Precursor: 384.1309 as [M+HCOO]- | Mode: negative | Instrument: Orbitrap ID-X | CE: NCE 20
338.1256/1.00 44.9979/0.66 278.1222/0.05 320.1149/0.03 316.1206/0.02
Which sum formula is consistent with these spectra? C17H25NO2S2. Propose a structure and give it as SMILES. c1(C(=O)NCC2(O)CSCCSC2)ccc(C(C)(C)C)cc1.
